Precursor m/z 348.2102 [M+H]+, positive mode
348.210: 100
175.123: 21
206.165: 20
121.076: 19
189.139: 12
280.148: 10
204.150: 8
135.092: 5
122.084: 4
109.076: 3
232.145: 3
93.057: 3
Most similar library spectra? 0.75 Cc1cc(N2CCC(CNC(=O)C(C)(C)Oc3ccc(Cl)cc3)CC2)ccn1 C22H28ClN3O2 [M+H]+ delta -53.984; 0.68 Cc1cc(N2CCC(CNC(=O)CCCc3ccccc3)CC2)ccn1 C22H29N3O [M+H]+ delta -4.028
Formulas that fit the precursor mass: C18H31ClFNO2 (+0.5 ppm), C19H29N3OS (-0.6 ppm), C14H29F4N3S (+3.1 ppm), C12H26FN9S (+3.8 ppm); 14 CHNOPSFCl formulas within 5 ppm
Top-ranked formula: C19H29N3OS
Any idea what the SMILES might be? Cc1cc(N2CCC(CNC(=O)CSC3CCCC3)CC2)ccn1
Instrument: Orbitrap ID-X
Energy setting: NCE 20/60/75 merged
